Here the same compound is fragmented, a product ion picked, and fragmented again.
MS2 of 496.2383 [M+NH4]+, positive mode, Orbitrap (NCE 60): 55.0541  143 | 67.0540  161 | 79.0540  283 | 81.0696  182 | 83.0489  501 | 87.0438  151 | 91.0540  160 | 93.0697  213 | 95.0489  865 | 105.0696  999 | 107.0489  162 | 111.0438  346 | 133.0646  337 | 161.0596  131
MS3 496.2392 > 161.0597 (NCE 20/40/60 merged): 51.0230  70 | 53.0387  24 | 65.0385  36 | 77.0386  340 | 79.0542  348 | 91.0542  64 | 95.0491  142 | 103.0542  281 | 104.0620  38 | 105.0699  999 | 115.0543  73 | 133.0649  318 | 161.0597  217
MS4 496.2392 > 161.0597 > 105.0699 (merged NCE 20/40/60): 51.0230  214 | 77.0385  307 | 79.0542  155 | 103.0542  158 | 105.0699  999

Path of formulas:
C21H38NO12+ -(C11H29NO10)-> C10H9O2+ -(C2O2)-> C8H9+
Formula	C21H34O12
Class	Prenol lipids / Terpene glycosides
Smiles	CC(C)CC(=O)OC1OC=C(COC2OC(CO)C(O)C(O)C2O)C2CC(O)C(O)(CO)C12
Name	Kanokoside B
